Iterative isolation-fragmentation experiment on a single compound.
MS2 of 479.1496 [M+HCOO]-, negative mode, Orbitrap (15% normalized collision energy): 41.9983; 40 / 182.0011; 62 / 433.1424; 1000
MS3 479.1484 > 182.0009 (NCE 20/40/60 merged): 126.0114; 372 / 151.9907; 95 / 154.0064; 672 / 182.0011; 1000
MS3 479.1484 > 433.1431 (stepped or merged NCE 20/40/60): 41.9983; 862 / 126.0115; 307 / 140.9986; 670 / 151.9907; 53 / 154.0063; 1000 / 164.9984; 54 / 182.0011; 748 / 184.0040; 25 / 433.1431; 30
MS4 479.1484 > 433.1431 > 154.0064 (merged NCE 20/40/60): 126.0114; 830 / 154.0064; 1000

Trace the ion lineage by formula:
C22H25ClFN4O5- -(CH2O2)-> C21H23ClFN4O3- -(C14H18FN3O2)-> C7H5ClNO-
Question: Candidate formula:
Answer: C21H24ClFN4O3
Question: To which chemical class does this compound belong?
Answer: Benzene and substituted derivatives / N-phenylureas
Question: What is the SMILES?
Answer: CC1CN(Cc2ccc(F)cc2)CCN1C(=O)COc1ccc(Cl)cc1NC(N)=O
